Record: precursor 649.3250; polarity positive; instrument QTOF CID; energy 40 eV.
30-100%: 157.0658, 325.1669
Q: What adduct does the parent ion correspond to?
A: [2M+H]+
Q: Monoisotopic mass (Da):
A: 324.1586
Q: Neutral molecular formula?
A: C18H20N4O2
Q: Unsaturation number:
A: 11
Q: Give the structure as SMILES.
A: O=C(c1ccc2c(c1)CCC=C2)N1CCCCC1c1nc(=O)[nH][nH]1
